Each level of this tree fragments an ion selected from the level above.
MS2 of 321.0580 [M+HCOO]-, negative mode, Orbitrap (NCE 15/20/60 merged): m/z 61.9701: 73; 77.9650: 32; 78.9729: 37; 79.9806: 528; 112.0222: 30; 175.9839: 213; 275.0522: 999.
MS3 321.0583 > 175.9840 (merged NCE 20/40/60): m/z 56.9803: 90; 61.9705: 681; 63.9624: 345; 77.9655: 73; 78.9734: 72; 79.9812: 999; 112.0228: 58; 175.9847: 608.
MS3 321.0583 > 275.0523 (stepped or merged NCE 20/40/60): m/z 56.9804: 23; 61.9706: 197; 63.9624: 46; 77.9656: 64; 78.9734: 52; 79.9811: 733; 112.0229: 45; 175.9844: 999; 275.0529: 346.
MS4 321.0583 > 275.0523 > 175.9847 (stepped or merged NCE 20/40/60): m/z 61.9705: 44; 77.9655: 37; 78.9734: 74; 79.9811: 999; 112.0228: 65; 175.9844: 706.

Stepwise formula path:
C11H17N2O5S2- -(C6H11NO3)-> C5H6NO2S2-
C11H17N2O5S2- -(CH2O2)-> C10H15N2O3S2- -(C5H9NO)-> C5H6NO2S2-
formula	C10H16N2O3S2
smiles	CCC(C)NC(=O)c1cc(S(N)(=O)=O)c(C)s1
